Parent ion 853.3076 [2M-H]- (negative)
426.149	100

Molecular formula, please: C22H25N3O4S
Q: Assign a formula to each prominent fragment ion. 426.149 C22H24N3O4S-
Instrument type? Bruker timsTOF Pro 2
CE: 40 eV
Collision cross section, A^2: 287.5
